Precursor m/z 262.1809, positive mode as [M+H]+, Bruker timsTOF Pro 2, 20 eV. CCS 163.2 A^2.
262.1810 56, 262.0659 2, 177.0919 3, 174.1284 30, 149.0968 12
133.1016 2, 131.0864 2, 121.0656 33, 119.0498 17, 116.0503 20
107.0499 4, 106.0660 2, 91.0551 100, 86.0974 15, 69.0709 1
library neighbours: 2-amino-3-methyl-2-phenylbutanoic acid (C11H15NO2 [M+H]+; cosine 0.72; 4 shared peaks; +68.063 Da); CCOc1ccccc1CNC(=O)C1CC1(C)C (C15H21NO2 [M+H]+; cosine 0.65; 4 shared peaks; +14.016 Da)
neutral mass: 261.1729
formula: C16H23NO2
precursor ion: C16H24NO2+
fragments: 174.1284 C12H16N+; 149.0968 C10H13O+; 116.0503 C8H6N+; 91.0551 C7H7+; 86.0974 C5H12N+
groups: carboxylic acid, secondary amine, benzene ring
smiles: CC(C)(C(=O)O)C(NCC1CCC1)c1ccccc1
